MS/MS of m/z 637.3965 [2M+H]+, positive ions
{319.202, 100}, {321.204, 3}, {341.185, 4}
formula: C18H26N2O3
instrument: Bruker timsTOF Pro 2
collision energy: 20 eV
ccs: 248.5
